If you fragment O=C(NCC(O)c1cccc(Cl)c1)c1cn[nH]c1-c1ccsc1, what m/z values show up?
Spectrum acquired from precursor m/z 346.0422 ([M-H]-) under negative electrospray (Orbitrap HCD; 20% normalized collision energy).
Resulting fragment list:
tall, above 30% of base peak at m/z 346.0415.
medium, 5-30% at m/z 234.0336, 149.0172.
